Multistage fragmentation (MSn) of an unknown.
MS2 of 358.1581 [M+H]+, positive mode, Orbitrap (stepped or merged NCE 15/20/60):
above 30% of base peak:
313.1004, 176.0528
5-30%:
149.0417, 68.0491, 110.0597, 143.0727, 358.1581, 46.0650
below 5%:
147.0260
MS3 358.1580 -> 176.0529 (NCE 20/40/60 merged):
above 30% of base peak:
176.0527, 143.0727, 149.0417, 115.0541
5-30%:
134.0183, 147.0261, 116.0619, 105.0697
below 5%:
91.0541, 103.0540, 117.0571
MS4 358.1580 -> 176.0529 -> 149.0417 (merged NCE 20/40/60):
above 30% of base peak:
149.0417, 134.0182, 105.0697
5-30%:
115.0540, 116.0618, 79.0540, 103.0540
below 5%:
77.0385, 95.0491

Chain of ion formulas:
C19H24N3O2S+ -(C9H14N2O2)-> C10H10NS+ -(CHN)-> C9H9S+
formula: C19H23N3O2S
smiles: Cc1noc(C)c1CC(=O)NCC(c1csc2ccccc12)N(C)C
